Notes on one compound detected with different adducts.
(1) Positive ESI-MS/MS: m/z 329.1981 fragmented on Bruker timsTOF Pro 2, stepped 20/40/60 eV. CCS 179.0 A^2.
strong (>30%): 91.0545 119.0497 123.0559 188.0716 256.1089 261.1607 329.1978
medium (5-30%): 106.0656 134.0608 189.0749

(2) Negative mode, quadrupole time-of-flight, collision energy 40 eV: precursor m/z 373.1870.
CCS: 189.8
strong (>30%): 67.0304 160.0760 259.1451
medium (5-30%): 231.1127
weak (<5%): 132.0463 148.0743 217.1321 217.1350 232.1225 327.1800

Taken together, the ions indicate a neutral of 328.1908 from 329.1981 as [M+H]+; 328.1888 from 373.1870 as [M+HCOO]-.
Q: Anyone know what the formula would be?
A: C18H24N4O2
Q: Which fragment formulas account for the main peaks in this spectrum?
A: from the [M+HCOO]- precursor, 259.1451 C15H19N2O2-, 231.1127 C13H15N2O2-, 160.0760 C10H10NO-, 67.0304 C3H3N2-
Q: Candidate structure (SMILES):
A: CCC(C)NC(=O)c1cccc(CNC(=O)CCn2cccn2)c1
Q: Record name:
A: N-(butan-2-yl)-3-{[3-(1H-pyrazol-1-yl)propanamido]methyl}benzamide
